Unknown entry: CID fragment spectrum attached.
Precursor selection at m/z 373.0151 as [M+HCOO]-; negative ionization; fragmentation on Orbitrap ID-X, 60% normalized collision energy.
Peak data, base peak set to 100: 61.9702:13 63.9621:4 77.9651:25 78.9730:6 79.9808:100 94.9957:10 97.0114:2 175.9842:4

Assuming [M+HCOO]-, subtracting the adduct gives 373.0151 - 44.9982 = 328.0169 Da for the neutral.
Entry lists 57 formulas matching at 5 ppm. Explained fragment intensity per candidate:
C8H6ClFN10S -0.4 ppm, 100%
C8H5F5N6OS +1.0 ppm, 100%
C10H9ClF4N4S -1.1 ppm, 100%
C10H11F3N2O3S2 +1.8 ppm, 100%
C10H11F3N2O3S2 and C8H6ClFN10S explain the fragments about equally well. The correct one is C10H11F3N2O3S2 (+1.8 ppm, RDBE 5).
Assigned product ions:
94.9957 C5H3S-, loss of C6H9F3N2O5S
79.9808 H2NO2S-, loss of C11H10F3NO3S
78.9730 HNO2S-, loss of C11H11F3NO3S
77.9651 NO2S-, loss of C11H12F3NO3S
61.9702 NOS-, loss of C11H12F3NO4S
Formula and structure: C10H11F3N2O3S2; NS(=O)(=O)c1ccc(CC(=O)NC2(C(F)(F)F)CC2)s1
